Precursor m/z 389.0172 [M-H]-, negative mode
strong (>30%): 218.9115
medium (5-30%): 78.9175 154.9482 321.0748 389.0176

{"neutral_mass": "390.0249", "formula": "C14H19BrN2O4S", "fragments": "218.9115 C6H4BrO2S-, 154.9482 C6H4Br-, 78.9175 Br-", "diagnostic_ions": "78.9175 = bromide", "smiles": "CC(C)N1CCN(S(=O)(=O)c2ccc(C(=O)O)cc2Br)CC1", "instrument": "Bruker timsTOF Pro 2", "collision_energy": "stepped 20/40/60 eV", "ccs": "260.1"}
